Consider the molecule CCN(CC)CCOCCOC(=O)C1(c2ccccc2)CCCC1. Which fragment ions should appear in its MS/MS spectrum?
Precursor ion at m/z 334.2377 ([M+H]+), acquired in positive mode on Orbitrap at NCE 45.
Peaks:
≤ 5 %	67.0538, 217.1219
5–30 %	44.0493, 72.0803, 73.0280, 91.0538, 145.1007
> 30 %	100.1116
